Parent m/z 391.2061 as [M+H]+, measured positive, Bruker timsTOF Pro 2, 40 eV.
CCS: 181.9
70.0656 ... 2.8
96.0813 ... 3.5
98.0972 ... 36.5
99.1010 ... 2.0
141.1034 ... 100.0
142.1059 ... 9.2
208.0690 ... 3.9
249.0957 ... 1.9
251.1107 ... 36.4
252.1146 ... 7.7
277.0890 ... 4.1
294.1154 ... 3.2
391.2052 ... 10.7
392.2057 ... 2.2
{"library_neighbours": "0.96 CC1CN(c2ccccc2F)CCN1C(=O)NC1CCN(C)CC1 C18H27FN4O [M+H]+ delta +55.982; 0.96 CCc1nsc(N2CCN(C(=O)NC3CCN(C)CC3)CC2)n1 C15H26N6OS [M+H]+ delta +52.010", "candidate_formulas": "C19H24F2N6O (+2.2 ppm), C19H27FN6S (-3.5 ppm), C18H34ClF3OS (+4.4 ppm), C14H31FN2O9 (-6.5 ppm), C11H32ClN8O3P (-9.0 ppm); 79 CHNOPSFCl formulas within 10 ppm", "formula": "C19H24F2N6O", "fragments": "277.0890 C13H11F2N4O+; 251.1107 C12H13F2N4+; 208.0690 C10H8F2N3+; 141.1034 C7H13N2O+; 98.0972 C6H12N+", "rdbe": "10", "smiles": "CN1CCCC1CNC(=O)N1CCn2c(Cc3cccc(F)c3F)nnc2C1"}
